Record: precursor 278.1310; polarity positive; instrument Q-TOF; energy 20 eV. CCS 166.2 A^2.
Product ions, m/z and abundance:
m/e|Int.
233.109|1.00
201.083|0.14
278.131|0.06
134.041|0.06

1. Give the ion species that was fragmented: [M+H]+
2. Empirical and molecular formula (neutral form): C14H16FN3O2
3. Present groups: amide; methoxy; tertiary amine; nitrile; benzene ring; pyrrolidine; aryl fluoride
4. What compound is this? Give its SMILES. N1(Cc2ccc(F)c(C#N)c2)CC(OC)CC1C(N)=O
